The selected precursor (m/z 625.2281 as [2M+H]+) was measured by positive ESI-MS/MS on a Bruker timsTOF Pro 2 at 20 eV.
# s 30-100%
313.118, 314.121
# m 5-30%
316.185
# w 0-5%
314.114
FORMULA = C17H16N2O4
FRAGMENTS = 313.118 C17H17N2O4+
RDBE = 11
